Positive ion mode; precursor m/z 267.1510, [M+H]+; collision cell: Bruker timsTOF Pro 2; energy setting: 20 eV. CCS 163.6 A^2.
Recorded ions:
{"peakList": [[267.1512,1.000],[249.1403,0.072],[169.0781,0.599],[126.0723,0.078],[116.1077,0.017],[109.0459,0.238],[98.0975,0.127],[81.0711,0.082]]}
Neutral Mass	266.1431
Precursor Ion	C14H20FN2O2+
Fragments	249.1403 C14H18FN2O+, 169.0781 C8H10FN2O+, 126.0723 C7H9FN+, 109.0459 C7H6F+, 98.0975 C6H12N+, 81.0711 C6H9+
Neutral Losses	H2O (water) to 249.1403
Diagnostic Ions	109.0459 = fluorobenzyl
Formula	C14H19FN2O2
Rdbe	6
Groups	alcohol; urea; benzene ring; aryl fluoride
Smiles	O=C(NCc1cccc(F)c1)NC1CCC(O)CC1
